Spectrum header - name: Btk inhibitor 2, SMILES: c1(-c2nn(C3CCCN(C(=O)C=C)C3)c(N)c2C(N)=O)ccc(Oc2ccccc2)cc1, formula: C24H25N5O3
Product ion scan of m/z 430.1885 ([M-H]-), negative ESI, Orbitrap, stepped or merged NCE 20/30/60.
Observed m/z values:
strong (>30%): 293.1034 [C16H13N4O2-] 430.1867 [C24H24N5O3-]
medium (5-30%): 41.9981 [CNO-] 173.0589 [C9H7N3O-] 250.0978 [C15H12N3O-] 275.0929 [C16H11N4O-]
weak (<5%): 276.0761 [C16H10N3O2-] 359.1496 [C21H19N4O2-]
